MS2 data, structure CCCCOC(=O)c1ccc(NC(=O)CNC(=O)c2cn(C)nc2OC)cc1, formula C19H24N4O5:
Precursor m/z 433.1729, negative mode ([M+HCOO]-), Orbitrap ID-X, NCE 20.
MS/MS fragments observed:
{43.0198, 3}; {192.1021, 16}; {194.0562, 6}; {387.1666, 100}
